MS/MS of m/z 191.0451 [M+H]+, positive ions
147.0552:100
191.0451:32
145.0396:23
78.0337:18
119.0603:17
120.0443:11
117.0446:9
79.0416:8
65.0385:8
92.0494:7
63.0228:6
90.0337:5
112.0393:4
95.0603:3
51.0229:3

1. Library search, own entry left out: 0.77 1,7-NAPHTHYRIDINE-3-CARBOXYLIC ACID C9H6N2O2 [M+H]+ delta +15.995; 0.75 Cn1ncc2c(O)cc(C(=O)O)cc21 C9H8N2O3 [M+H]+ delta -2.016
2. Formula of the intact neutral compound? C9H6N2O3
3. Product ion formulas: 147.0552 C8H7N2O+, 145.0396 C8H5N2O+, 119.0603 C7H7N2+
4. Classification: Diazanaphthalenes
5. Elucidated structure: O=C(O)c1c[nH]c2ccncc2c1=O
6. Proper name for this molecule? 4-HYDROXY-1,6-NAPHTHYRIDINE-3-CARBOXYLIC ACID
7. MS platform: Orbitrap ID-X, MSn scans merged into one pseudo-MS2
8. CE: merged NCE 20/30/40/45/60
